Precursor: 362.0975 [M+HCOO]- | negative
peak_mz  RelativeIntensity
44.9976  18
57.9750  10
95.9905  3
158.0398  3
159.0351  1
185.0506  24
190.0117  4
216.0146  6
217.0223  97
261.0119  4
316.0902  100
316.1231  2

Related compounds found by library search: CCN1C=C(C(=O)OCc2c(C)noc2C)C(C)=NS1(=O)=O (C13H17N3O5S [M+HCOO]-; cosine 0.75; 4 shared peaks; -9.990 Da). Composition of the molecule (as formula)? C16H16FN3OS. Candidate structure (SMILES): CC(C)(C)NC(=O)c1csc2nc(-c3ccc(F)cc3)cn12. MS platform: Orbitrap ID-X. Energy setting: NCE 15/20/60 merged.
